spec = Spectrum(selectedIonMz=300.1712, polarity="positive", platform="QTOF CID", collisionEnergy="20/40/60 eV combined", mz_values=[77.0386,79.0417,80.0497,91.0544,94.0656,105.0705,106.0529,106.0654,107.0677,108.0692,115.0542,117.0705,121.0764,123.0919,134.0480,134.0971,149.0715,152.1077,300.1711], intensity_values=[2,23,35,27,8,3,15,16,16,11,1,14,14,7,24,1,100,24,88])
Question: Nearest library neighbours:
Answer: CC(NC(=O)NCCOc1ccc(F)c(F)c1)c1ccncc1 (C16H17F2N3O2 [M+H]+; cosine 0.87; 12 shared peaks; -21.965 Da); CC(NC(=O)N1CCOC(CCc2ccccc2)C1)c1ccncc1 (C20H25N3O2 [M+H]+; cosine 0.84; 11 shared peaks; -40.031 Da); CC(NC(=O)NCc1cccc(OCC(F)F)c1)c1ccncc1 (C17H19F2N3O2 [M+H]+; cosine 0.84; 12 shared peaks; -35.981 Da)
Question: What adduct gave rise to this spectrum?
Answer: [M+H]+
Question: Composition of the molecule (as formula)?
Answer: C17H21N3O2
Question: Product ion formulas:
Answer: 152.1077 C9H14NO+, 149.0715 C8H9N2O+, 134.0480 C7H6N2O+, 91.0544 C7H7+, 80.0497 C5H6N+
Question: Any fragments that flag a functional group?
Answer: 91.0544 = benzyl/tropylium
Question: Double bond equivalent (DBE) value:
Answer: 9
Question: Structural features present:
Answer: alcohol, urea, benzene ring, pyridine
Question: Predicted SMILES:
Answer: CC(NC(=O)NC(CO)Cc1ccccc1)c1ccncc1
